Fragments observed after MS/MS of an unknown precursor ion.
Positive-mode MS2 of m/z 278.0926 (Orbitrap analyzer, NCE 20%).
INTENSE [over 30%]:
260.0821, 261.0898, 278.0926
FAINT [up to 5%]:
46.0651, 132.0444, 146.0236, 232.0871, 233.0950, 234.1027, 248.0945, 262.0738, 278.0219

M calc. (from [M+H]+): 278.0926 - 1.0073 = 277.0853 Da
For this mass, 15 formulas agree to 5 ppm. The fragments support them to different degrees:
C7H13FN7O2P +0.3 ppm, 100%
C8H13ClFN7O -0.3 ppm, 92%
C9H16F4NO2P -0.6 ppm, 98%
C16H11N3O2 +0.7 ppm, 100%
C8H12F5N3O2 +1.3 ppm, 98%
Coverage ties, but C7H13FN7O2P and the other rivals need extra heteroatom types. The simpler C16H11N3O2 is right (+0.7 ppm; RDBE 13).
Product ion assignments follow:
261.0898 C16H11N3O+, loss of HO
260.0821 C16H10N3O+, loss of water (H2O)
For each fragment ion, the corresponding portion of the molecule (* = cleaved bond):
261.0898 *c1[nH]c2ccccc2c1-c1[nH]c2ccccc2c1N=O
260.0821 *c1[nH]c2ccccc2c1-c1[nH]c2ccccc2c1N=O
Everything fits INDIRUBIN-3'-MONOXIME, C16H11N3O2, SMILES O=Nc1c(-c2c(O)[nH]c3ccccc23)[nH]c2ccccc12.
